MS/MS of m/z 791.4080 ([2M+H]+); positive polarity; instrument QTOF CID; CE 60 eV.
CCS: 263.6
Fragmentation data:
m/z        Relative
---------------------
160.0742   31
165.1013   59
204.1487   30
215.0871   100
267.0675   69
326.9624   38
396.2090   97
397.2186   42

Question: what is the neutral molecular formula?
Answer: C23H26FN3O2
Question: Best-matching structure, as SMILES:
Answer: OC1CC(Cn2ccnc2)CC1NCc1ccc(OCc2ccccc2F)cc1
